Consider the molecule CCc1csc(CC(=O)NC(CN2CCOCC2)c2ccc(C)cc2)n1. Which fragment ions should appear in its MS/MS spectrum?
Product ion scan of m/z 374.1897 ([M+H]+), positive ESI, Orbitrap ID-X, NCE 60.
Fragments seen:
ions <- data.frame(mz_values = c(88.0756, 91.0541, 93.0698, 99.0262, 105.0698, 115.0541, 117.0698, 119.0854, 126.0371, 131.0854, 134.0963, 135.0803, 145.0760, 154.0320, 158.0963, 204.1382),
  intensity_values = c(5, 7, 4, 7, 9, 4, 16, 26, 47, 5, 10, 4, 5, 100, 6, 38),
  ann = c("C4H10NO+", "C7H7+", "C7H9+", NA, "C8H9+", "C9H7+", "C9H9+", "C9H11+", "C6H8NS+", "C10H11+", "C9H12N+", NA, "C9H9N2+", "C7H8NOS+", "C11H12N+", "C13H18NO+"))
